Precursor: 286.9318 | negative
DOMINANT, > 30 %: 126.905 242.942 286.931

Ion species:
[M-H]-
Chemical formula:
C8H5IN2O2
Characteristic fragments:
126.905 = iodide
Q: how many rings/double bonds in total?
7
Please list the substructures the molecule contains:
carboxylic acid; pyridine
Which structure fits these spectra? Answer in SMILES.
O=C(O)c1cnc2c(I)c[nH]c2c1
Instrument:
Orbitrap ID-X
Which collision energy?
stepped or merged NCE 20/45/60
